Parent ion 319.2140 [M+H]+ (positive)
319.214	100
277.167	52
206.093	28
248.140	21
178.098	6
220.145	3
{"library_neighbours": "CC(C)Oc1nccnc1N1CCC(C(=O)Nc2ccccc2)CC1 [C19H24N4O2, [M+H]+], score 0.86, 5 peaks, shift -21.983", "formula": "C17H26N4O2", "precursor_ion": "C17H27N4O2+", "fragments": "277.167 C14H21N4O2+; 248.140 C13H18N3O2+; 206.093 C10H12N3O2+", "smiles": "CC(C)Oc1nccnc1N1CCC(C(=O)N2CCCC2)CC1", "instrument": "Bruker timsTOF Pro 2", "collision_energy": "20 eV"}
